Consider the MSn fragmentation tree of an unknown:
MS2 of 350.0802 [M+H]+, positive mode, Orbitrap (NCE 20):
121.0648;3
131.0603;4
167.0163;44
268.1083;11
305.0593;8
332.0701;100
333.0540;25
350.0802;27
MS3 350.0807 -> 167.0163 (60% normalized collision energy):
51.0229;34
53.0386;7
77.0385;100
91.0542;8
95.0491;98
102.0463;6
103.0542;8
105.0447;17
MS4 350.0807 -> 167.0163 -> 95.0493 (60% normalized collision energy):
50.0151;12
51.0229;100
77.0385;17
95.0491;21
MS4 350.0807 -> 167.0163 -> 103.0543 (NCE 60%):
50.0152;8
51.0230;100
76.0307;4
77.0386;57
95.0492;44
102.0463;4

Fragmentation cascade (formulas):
C15H16N3O5S+ -(C7H9N3O3)-> C8H7O2S+ -(O2S)-> C8H7+
{"formula": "C15H15N3O5S", "smiles": "NS(=O)(=O)c1ccc(CCNC(=O)c2ccnc(C(=O)O)c2)cc1"}
